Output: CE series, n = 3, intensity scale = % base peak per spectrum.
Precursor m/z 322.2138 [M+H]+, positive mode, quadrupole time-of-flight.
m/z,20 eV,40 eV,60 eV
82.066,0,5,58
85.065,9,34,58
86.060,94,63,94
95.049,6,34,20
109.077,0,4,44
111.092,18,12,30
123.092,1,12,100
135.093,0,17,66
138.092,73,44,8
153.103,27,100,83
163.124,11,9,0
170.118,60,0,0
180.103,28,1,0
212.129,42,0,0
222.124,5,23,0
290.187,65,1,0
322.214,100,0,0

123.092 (C7H11N2+) becomes the base peak at high energy, while 322.214 (C17H28N3O3+) holds that role at low energy.
Elemental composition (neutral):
C17H27N3O3
SMILES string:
COC1(CC(=O)N2CCOCC2c2c(C)nn(C)c2C)CCC1
